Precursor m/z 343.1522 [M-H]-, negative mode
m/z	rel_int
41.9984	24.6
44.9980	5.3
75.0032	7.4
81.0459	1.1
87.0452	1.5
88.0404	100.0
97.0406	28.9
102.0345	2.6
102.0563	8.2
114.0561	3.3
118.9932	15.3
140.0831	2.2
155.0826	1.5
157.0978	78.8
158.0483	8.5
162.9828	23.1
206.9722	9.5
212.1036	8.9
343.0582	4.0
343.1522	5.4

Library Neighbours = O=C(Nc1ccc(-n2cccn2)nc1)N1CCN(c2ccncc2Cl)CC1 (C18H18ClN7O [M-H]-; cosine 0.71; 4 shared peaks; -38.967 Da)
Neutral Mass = 344.1597
Formula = C16H20N6O3
Fragments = 157.0978 C7H13N2O2-, 114.0561 C5H8NO2-, 102.0563 C4H8NO2-, 88.0404 C3H6NO2-, 41.9984 CNO-
Smiles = COCC(=O)N1CCN(C(=O)Cn2nnnc2-c2ccccc2)CC1
Instrument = Orbitrap ID-X, MSn scans merged into one pseudo-MS2
Collision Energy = merged NCE 15/20/40/60
